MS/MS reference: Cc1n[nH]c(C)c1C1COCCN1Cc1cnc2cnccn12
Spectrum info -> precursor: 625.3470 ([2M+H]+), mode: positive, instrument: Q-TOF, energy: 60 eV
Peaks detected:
(313.1781) 100; (109.0768) 68; (194.1296) 27; (132.0563) 7; (120.0568) 7; (134.0714) 3; (180.1141) 2
CCS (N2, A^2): 239.1
